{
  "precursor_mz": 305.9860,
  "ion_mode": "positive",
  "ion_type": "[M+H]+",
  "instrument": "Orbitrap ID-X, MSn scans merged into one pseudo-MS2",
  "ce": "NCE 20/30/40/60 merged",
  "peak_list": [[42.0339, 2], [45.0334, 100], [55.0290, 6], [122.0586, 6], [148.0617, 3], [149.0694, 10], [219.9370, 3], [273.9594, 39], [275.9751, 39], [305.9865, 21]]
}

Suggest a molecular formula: C7H8IN5O
Compound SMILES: COCn1ncnc1-n1cc(I)cn1
